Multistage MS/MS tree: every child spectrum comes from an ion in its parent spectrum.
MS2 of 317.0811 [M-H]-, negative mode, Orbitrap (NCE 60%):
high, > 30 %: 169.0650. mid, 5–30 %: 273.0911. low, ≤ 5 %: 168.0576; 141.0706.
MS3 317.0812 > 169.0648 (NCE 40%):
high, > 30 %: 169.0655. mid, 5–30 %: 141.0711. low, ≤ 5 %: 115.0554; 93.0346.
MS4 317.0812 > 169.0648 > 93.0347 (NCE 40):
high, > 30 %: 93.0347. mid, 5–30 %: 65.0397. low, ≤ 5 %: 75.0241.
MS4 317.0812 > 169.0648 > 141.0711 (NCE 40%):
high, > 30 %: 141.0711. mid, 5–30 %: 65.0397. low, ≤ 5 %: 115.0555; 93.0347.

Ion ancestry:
C20H13O4- -(C8H4O3)-> C12H9O- -(C6H4)-> C6H5O-
C20H13O4- -(C8H4O3)-> C12H9O- -(CO)-> C11H9-
1. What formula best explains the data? C20H14O4
2. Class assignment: Benzene and substituted derivatives / Benzophenones
3. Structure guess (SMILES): O=C(O)c1ccccc1C(=O)c1ccc(O)c(-c2ccccc2)c1
4. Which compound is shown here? Fendizoic acid
